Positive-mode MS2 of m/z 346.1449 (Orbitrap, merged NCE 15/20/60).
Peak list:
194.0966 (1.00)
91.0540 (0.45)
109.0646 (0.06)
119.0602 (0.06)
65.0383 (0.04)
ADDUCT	[M+H]+
NEUTRAL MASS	345.1365
CANDIDATE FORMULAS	C14H21ClFN5O2 (+2.4 ppm), C13H26Cl2FN3O2 (-2.9 ppm), C22H19NO3 (+3.3 ppm); 32 CHNOPSFCl formulas within 5 ppm
FORMULA	C22H19NO3
FRAGMENTS	194.0966 C14H12N+; 109.0646 C7H9O+; 91.0540 C7H7+
GROUPS	ester, methoxy, benzene ring
SMILES	COC(=O)c1ccccc1OC(=Nc1ccc(C)cc1)c1ccccc1
NAME	methyl 2-[[(4-methylphenyl)imino](phenyl)methoxy]benzoate
